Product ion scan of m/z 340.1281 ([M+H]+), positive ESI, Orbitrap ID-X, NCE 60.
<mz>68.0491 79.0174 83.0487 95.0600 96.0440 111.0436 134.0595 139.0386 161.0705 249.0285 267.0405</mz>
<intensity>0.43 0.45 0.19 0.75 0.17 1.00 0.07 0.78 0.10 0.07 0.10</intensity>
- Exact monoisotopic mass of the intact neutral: 339.1219
- What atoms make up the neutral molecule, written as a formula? C18H17N3O4
- Product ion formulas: 249.0285 C14H5N2O3+, 139.0386 C7H7O3+, 111.0436 C6H7O2+, 83.0487 C5H7O+, 79.0174 C5H3O+
- Determine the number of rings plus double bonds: 12
- Enter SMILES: O=C(OC)c1ccc(Cn2nc(C3CC3)n(-c3ccccc3)c2=O)o1
